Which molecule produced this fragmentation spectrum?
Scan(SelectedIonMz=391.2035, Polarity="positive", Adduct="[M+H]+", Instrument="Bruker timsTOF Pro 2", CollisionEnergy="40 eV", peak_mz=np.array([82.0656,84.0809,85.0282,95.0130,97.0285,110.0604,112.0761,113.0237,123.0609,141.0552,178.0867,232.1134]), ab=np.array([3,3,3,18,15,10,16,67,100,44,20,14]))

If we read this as [M+H]+, the neutral should be 391.2035 - 1.0073 = 390.1962 Da.
Formula: C21H27FN2O4, +1.9 ppm, RDBE 9 (one of 81 candidates at 10 ppm).
So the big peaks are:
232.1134 C14H15FNO+, loss of C7H13NO3
178.0867 C10H12NO2+, loss of C11H16FNO2
123.0609 C8H8F+, loss of C13H20N2O4
113.0237 C5H5O3+, loss of C16H23FN2O
112.0761 C6H10NO+, loss of C15H18FNO3
97.0285 C5H5O2+, loss of C16H23FN2O2
95.0130 C5H3O2+, loss of C16H25FN2O2
Interpreted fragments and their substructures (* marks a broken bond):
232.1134 *CCC(CC*)C(=O)NCc1ccc(C)c(F)c1
123.0609 *Cc1ccc(C)c(F)c1
113.0237 *OC(=O)C1(C(*)=O)CC1
95.0130 *C(=O)C1(C(*)=O)CC1
Identified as ethyl 1-(4-{[(3-fluoro-4-methylphenyl)methyl]carbamoyl}piperidine-1-carbonyl)cyclopropane-1-carboxylate (C21H27FN2O4); SMILES: CCOC(=O)C1(C(=O)N2CCC(C(=O)NCc3ccc(C)c(F)c3)CC2)CC1
